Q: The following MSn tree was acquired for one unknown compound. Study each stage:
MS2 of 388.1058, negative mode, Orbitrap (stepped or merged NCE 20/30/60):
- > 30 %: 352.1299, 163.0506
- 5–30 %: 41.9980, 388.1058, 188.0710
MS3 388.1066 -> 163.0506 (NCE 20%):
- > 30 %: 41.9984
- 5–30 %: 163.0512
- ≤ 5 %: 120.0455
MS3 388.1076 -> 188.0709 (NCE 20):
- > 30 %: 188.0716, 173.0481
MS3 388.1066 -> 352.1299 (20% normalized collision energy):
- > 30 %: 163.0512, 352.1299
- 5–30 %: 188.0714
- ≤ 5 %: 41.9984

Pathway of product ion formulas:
C19H19ClN3O4- -(C11H12ClNO2)-> C8H7N2O2-
C19H19ClN3O4- -(C8H9ClN2O2)-> C11H10NO2-
C19H19ClN3O4- -(ClH)-> C19H18N3O4-
Ion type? [M+Cl]-. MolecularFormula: C19H19N3O4. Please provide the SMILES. COc1cccc(N2CC(NC(=O)c3cccc(C(N)=O)c3)CC2=O)c1.
